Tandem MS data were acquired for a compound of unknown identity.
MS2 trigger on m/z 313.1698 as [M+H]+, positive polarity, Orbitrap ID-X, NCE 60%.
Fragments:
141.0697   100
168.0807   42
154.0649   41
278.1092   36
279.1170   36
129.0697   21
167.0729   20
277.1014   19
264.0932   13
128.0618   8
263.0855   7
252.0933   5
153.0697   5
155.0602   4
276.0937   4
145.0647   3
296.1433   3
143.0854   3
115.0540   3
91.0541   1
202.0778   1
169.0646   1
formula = C22H20N2
smiles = NC(c1ccc2ccccc2c1)C(N)c1ccc2ccccc2c1
